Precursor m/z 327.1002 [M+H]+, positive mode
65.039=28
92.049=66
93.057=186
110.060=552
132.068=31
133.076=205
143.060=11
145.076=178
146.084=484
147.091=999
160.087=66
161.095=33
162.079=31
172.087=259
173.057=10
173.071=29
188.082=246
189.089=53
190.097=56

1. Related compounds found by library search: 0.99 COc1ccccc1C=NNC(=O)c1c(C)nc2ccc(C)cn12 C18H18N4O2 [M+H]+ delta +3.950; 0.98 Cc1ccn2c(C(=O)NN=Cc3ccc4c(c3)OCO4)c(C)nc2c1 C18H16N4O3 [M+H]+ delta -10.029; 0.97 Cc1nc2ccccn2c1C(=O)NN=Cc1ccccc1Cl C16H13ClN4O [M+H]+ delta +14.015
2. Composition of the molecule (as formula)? C17H15ClN4O
3. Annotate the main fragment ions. 190.097 C10H12N3O+; 188.082 C10H10N3O+; 172.087 C10H10N3+; 160.087 C9H10N3+; 147.091 C9H11N2+; 146.084 C9H10N2+; 145.076 C9H9N2+; 133.076 C8H9N2+
4. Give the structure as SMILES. Cc1ccc2nc(C)c(C(=O)NN=Cc3cccc(Cl)c3)n2c1
5. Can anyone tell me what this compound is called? N'-(3-chlorobenzylidene)-2,6-dimethylimidazo[1,2-a]pyridine-3-carbohydrazide
6. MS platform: Orbitrap ID-X
7. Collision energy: 60% (normalized)
